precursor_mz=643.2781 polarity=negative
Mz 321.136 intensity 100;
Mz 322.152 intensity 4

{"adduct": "[2M-H]-", "formula": "C18H18N4O2", "precursor_ion": "C36H35N8O4-", "fragments": "321.136 C18H17N4O2-", "instrument": "Bruker timsTOF Pro 2", "collision_energy": "40 eV", "ccs": "259.5"}
